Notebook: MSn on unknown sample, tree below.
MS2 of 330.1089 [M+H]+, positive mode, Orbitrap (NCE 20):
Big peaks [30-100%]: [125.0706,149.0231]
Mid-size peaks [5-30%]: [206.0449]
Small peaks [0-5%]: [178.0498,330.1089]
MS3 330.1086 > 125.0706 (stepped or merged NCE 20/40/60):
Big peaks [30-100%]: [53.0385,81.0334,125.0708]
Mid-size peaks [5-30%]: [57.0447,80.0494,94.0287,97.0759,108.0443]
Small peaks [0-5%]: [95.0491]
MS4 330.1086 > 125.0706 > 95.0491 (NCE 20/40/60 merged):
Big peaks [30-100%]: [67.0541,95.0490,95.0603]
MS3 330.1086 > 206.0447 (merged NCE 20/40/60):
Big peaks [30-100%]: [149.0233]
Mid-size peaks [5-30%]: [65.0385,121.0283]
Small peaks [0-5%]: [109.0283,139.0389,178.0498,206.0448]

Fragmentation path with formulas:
C16H16N3O5+ -(C10H7NO4)-> C6H9N2O+ -(H2N2)-> C6H7O+
C16H16N3O5+ -(C6H8N2O)-> C10H8NO4+
Formula	C16H15N3O5
Smiles	CC(=NNC(=O)CNC(=O)c1ccc2c(c1)OCO2)c1ccco1
